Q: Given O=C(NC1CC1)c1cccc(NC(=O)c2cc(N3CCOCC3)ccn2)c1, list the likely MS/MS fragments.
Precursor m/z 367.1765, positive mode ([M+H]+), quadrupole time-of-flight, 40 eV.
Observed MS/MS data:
HIGH, above 30% of base peak at m/z 163.0875 [C9H11N2O+].
MID, 5-30% at m/z 159.0923 [C10H11N2+], 254.1294 [C15H16N3O+], 255.1133, 282.1239 [C16H16N3O2+], 283.1202 [C15H15N4O2+], 310.1189 [C17H16N3O3+], 349.1665 [C20H21N4O2+].
